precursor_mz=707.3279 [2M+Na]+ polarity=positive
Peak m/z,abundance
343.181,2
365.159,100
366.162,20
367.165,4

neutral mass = 342.1692
formula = C18H22N4O3
instrument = Bruker timsTOF Pro 2
collision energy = 20 eV
ccs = 253.6
